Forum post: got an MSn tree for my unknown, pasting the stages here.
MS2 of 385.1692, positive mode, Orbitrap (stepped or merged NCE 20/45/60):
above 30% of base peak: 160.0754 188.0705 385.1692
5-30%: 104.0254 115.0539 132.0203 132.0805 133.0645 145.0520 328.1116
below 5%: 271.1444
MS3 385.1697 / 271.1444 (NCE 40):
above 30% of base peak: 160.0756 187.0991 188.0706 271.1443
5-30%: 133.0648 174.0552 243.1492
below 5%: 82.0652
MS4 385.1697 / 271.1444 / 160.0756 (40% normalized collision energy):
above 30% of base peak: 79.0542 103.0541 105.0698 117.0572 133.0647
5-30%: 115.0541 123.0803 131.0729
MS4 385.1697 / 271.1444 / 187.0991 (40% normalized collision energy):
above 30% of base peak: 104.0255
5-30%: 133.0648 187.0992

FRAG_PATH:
C20H25N4O2S+, minus C4H6N2S gives C16H19N2O2+, minus C6H9NO gives C10H10NO+
C20H25N4O2S+, minus C4H6N2S gives C16H19N2O2+, minus C4H6NO gives C12H13NO+
1. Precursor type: [M+H]+
2. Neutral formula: C20H24N4O2S
3. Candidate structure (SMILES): Cc1csc(N2CCN(C(=O)c3ccc(C(=O)NC4CC4)cc3)CC2C)n1
